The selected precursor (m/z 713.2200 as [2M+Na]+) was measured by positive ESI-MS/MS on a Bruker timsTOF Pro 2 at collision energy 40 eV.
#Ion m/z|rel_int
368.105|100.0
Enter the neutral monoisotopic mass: 345.1147. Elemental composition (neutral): C17H19N3O3S. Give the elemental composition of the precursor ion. C34H38N6NaO6S2+.
